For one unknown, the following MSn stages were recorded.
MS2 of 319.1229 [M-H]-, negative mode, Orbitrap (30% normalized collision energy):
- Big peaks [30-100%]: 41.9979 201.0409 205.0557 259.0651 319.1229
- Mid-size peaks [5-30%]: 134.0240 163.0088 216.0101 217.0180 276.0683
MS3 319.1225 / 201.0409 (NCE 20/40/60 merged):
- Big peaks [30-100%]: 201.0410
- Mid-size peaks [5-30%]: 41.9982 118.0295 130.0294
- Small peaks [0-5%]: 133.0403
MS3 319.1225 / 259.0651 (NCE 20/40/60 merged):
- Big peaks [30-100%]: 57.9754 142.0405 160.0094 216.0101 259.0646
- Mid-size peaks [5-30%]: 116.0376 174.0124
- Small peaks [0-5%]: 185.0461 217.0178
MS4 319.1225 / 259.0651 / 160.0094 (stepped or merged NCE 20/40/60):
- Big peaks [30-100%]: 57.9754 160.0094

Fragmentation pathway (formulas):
C15H19N4O2S-, minus C6H14S gives C9H5N4O2-
C15H19N4O2S-, minus C3H8O gives C12H11N4OS-
{"formula": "C15H20N4O2S", "smiles": "c1(=O)nc(Nc2ccccc2OC(C)C)c(SCCC)n[nH]1"}
